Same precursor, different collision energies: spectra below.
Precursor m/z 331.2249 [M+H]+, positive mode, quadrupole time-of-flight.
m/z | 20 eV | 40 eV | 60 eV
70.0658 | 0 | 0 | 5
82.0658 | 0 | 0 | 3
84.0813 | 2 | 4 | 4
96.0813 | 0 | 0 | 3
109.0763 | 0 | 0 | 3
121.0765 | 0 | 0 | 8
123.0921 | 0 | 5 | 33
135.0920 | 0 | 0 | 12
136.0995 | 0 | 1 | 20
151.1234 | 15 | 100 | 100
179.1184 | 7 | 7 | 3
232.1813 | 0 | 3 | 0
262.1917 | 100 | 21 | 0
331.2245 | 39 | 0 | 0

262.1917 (C15H24N3O+) dominates at low energy and 151.1234 (C9H15N2+) at high energy.
Question: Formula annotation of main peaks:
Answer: 262.1917 C15H24N3O+; 151.1234 C9H15N2+; 136.0995 C8H12N2+; 135.0920 C8H11N2+; 123.0921 C7H11N2+
Question: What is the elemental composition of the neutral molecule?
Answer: C17H26N6O
Question: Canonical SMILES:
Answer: CCc1nn(C)c(CC)c1CC(=O)N1CCCC1Cn1ccnn1
